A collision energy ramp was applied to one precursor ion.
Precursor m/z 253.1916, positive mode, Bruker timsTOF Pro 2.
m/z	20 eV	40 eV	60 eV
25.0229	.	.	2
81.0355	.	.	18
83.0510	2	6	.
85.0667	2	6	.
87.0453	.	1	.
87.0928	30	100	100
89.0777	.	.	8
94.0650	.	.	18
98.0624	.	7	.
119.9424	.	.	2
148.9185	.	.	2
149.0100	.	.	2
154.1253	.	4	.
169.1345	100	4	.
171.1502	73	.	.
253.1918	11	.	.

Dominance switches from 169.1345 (C9H17N2O+) to 87.0928 (C4H11N2+) across the collision energy range.
Adduct: [M+H]+
Formula: C14H24N2O2
Smiles: CC(C)CC(=O)N1CCN(C(=O)C2CCC2)CC1
